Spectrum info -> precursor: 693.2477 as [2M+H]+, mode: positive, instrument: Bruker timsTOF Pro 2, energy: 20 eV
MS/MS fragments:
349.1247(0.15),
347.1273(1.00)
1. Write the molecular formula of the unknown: C17H19ClN4O2
2. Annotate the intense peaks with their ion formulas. 347.1273 C17H20ClN4O2+
